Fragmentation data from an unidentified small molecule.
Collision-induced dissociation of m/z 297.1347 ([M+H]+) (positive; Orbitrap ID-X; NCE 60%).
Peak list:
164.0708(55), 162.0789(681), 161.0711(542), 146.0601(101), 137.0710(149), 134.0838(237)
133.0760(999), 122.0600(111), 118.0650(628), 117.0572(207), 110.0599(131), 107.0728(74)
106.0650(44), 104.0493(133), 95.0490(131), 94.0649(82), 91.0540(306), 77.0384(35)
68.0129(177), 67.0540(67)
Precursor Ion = C16H17N4O2+
Formula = C16H16N4O2
Smiles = Cc1cc(N=Nc2ccc3c(c2)CCC(=O)N3)c(N)cc1O
